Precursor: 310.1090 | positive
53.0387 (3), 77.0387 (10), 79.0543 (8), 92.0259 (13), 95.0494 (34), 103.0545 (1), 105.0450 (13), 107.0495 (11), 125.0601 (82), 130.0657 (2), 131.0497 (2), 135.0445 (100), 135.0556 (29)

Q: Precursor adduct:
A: [M+H-H2O]+
Q: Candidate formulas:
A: C19H13N5O (+0.9 ppm), C11H14F5N5O (+1.3 ppm), C16H14FN5O2 (-2.6 ppm), C18H17NO5 (+4.9 ppm); 26 CHNOPSFCl formulas within 5 ppm
Q: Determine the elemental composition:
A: C18H17NO5
Q: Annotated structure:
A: COc1cccc(C(=O)NCC(O)c2ccc(-c3ccco3)o2)c1
Q: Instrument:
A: Orbitrap ID-X
Q: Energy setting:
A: NCE 60
